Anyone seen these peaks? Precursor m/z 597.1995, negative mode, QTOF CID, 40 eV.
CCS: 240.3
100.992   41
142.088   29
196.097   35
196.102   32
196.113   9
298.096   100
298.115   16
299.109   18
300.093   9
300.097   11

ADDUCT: [2M-H]-
FORMULA: C13H18ClN3O3
SMILES: C1CC(C(=O)O)CN(C(=O)CCn2cc(Cl)cn2)C1C
